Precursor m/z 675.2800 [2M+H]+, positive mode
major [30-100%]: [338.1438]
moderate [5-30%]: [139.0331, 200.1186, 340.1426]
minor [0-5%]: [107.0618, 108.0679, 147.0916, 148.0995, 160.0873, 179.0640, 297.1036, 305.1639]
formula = C18H19N5S
smiles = C=CCn1c(SCc2ccnc(N)c2)nnc1-c1ccccc1C
instrument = Bruker timsTOF Pro 2
collision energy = stepped 20/40/60 eV
ccs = 257.4
